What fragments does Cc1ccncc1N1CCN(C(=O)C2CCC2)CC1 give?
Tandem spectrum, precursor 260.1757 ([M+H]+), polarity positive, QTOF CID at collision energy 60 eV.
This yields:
strong (>30%): 92.050 [C6H6N+] 93.058 [C6H7N+] 94.065 [C6H8N+] 107.063 119.061 [C7H7N2+] 121.077 [C7H9N2+] 135.092 [C8H11N2+]
medium (5-30%): 133.076 [C8H9N2+]
